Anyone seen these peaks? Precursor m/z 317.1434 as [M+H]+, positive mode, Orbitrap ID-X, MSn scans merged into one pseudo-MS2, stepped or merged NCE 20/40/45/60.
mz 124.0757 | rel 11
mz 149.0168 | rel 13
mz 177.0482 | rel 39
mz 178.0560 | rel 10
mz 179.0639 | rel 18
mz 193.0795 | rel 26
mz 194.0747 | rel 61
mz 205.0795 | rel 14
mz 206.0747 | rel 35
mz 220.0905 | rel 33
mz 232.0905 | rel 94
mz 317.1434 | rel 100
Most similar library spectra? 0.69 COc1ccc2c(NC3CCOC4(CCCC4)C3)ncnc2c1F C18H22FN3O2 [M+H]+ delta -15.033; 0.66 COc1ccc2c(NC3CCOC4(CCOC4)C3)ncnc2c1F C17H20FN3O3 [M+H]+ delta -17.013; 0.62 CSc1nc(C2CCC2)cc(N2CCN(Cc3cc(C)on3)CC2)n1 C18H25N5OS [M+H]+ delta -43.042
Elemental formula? C16H20N4OS
SMILES: CCc1nc(N2CCN3C(=O)CCC3C2)c2scc(C)c2n1
Identity: 2-{2-ethyl-7-methylthieno[3,2-d]pyrimidin-4-yl}-octahydropyrrolo[1,2-a]pyrazin-6-one
